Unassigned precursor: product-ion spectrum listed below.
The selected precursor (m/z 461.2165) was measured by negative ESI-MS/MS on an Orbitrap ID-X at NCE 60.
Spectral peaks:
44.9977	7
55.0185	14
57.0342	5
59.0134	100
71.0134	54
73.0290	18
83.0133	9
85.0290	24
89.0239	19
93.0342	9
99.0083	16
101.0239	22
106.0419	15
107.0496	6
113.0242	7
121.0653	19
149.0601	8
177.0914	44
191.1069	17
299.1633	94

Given [M-H]-, one obtains M = 461.2165 + 1.0073 = 462.2238 Da.
Formula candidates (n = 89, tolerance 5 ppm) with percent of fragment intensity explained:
C18H31FN6O7 -0.1 ppm, 100%
C26H35FO4S -0.5 ppm, 100%
C29H34O3S +2.0 ppm, 100%
C25H34O8 -3.4 ppm, 100%
Coverage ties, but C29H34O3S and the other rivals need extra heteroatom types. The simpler C25H34O8 is right (-3.4 ppm; RDBE 9).
Reading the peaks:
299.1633 C19H23O3-, loss of an anhydrohexose (C6H10O5)
177.0914 C11H13O2-, loss of C14H20O6
121.0653 C8H9O-, loss of C17H24O7
101.0239 C4H5O3-, loss of C21H28O5
85.0290 C4H5O2-, loss of C21H28O6
71.0134 C3H3O2-, loss of C22H30O6
59.0134 C2H3O2-, loss of C23H30O6; acetate or sugar cross-ring ion
Classification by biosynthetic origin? Shikimates and Phenylpropanoids; Diarylheptanoids
Identification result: (2r,3r,4s,5s,6r)-2-[1,7-bis(4-hydroxyphenyl)heptan-3-yloxy]-6-(hydroxymethyl)oxane-3,4,5-triol (C25H34O8) with SMILES OCC1OC(OC(CCCCc2ccc(O)cc2)CCc2ccc(O)cc2)C(O)C(O)C1O.
Stereochemistry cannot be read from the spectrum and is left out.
